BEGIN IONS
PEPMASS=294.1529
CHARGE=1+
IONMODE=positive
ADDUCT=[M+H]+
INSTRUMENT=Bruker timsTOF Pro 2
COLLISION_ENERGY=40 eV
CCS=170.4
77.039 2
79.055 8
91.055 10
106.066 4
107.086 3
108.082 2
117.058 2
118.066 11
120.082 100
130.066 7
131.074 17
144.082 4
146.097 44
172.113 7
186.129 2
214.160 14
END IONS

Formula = C16H23NO2S
Smiles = CS(=O)(=O)Cc1ccccc1NCC1CCC2CC2C1
Name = N-({bicyclo[4.1.0]heptan-3-yl}methyl)-2-(methanesulfonylmethyl)aniline
